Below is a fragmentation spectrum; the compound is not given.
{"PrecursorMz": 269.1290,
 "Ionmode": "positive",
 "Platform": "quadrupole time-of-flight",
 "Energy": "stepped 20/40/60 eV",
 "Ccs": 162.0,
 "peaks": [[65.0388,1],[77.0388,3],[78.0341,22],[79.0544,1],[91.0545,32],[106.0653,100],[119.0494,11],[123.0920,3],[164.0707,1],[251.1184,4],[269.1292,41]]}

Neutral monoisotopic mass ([M+H]+): 269.1290 - 1.0073 = 268.1217 Da
For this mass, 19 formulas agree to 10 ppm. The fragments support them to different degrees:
C9H16N8S -0.5 ppm, 91%
C16H16N2O2 +2.0 ppm, 100%
C13H17FN2O3 -2.2 ppm, 98%
C9H13FN8O +7.8 ppm, 97%
Candidate C16H16N2O2 preferred (+2.0 ppm, RDBE 10); candidates such as C13H17FN2O3 achieve the same coverage only with more heteroatom kinds.
Assigned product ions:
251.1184 C16H15N2O+, loss of water (H2O)
119.0494 C8H7O+, loss of C8H10N2O
106.0653 C7H8N+, loss of C9H9NO2
91.0545 C7H7+, loss of C9H10N2O2; benzyl/tropylium
78.0341 C5H4N+, loss of C11H13NO2
Matched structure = N-[1-(pyridin-2-yl)ethyl]-2,3-dihydro-1-benzofuran-2-carboxamide, C16H16N2O2, CC(NC(=O)C1Cc2ccccc2O1)c1ccccn1
Stereochemistry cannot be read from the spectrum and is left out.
